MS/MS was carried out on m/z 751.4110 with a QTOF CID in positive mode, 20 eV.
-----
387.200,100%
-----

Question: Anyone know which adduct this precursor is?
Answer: [2M+Na]+
Question: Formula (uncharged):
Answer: C18H28N4O4
Question: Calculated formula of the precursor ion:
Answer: C36H56N8NaO8+
